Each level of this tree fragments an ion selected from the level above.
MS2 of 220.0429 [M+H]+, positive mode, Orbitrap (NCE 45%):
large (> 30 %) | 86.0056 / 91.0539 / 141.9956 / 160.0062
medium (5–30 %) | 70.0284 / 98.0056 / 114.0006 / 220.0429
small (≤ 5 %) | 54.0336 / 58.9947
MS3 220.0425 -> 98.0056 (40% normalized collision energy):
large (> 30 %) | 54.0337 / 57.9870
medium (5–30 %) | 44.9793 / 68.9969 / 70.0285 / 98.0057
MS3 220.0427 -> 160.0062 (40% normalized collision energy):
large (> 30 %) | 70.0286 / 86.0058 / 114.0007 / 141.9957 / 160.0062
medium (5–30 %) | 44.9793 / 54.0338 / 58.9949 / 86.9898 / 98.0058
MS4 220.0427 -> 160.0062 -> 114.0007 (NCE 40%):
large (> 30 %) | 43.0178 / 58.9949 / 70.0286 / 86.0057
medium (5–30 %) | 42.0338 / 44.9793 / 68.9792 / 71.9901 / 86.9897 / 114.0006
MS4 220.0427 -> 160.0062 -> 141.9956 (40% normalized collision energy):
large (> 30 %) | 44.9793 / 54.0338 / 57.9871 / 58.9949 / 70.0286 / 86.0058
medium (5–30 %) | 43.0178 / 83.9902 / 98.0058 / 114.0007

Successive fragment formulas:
C11H10NO2S+ -(C7H6O2)-> C4H4NS+
{"formula": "C11H9NO2S", "smiles": "O=C(O)c1cnc(Cc2ccccc2)s1"}
